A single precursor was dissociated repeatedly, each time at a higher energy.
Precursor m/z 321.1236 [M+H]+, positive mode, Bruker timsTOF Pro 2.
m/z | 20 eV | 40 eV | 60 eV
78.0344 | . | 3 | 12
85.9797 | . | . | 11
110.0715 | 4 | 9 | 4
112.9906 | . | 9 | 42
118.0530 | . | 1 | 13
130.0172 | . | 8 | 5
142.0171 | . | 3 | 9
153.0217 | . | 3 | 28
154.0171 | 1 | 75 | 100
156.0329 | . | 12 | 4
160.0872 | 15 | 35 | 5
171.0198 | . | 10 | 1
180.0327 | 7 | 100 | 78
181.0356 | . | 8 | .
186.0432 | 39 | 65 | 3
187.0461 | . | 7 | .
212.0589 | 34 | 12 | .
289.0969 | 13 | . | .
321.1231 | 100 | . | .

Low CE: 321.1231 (C14H18ClN6O+) most intense. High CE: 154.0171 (C6H5ClN3+) most intense.
Fragments	289.0969 C13H14ClN6+, 212.0589 C9H11ClN3O+, 186.0432 C7H9ClN3O+, 180.0327 C8H7ClN3+, 160.0872 C9H10N3+, 156.0329 C6H7ClN3+, 154.0171 C6H5ClN3+, 153.0217 C7H6ClN2+
Formula	C14H17ClN6O
Smiles	COC1CC(c2nc(C3CC3)n[nH]2)N(c2ncc(Cl)cn2)C1
